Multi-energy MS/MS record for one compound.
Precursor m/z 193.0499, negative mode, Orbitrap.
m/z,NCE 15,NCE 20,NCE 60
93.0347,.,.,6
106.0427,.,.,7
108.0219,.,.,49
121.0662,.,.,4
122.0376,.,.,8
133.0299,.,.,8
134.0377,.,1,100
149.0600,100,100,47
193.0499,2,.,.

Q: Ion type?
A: [M-H]-
Q: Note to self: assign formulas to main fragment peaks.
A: 134.0377 C8H6O2-; 108.0219 C6H4O2-
Q: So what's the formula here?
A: C10H10O4
Q: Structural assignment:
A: O=C(O)C1COc2c(O)cccc2C1
